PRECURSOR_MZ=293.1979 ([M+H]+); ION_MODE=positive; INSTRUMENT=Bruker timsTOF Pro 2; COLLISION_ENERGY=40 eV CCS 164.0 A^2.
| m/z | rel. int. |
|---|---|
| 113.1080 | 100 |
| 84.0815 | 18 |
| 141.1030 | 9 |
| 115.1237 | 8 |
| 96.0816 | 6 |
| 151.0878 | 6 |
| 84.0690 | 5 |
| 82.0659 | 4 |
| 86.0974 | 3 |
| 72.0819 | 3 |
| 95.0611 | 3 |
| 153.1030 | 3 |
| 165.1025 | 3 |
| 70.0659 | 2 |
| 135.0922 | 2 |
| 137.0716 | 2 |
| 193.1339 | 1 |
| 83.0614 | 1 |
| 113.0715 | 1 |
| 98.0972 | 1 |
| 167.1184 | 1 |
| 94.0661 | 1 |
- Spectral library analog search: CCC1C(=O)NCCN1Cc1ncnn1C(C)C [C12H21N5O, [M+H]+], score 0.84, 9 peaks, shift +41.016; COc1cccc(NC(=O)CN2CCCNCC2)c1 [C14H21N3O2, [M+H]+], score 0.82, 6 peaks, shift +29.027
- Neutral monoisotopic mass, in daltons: 292.1899
- Predicted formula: C15H24N4O2
- Report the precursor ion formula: C15H25N4O2+
- Deduced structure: n1ccc(C2OCCC2CN2CCNC(=O)C2CC)n1C
